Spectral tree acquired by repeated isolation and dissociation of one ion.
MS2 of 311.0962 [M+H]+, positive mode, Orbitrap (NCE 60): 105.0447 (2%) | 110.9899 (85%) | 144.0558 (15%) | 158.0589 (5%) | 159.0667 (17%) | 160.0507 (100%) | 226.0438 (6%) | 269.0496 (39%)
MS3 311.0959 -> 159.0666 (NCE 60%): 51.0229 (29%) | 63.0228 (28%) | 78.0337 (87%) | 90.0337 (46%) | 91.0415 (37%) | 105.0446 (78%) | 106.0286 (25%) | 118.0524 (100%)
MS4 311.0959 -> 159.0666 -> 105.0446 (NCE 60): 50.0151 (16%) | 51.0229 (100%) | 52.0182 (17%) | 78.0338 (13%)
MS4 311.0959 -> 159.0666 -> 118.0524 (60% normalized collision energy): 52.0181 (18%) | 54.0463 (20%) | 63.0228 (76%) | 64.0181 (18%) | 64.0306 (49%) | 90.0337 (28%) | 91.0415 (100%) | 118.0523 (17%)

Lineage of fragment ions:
C16H15N4OS+ -(C8H8OS)-> C8H7N4+ -(C2H2N2)-> C6H5N2+
C16H15N4OS+ -(C8H8OS)-> C8H7N4+ -(CHN2)-> C7H6N2+
Question: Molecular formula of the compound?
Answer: C16H14N4OS
Question: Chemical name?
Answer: 1-(PROPAN-2-YL)-6-[5-(THIOPHEN-2-YL)-1,2,4-OXADIAZOL-3-YL]-1H-1,3-BENZODIAZOLE
Question: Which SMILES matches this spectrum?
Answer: CC(C)n1cnc2ccc(-c3noc(-c4cccs4)n3)cc21
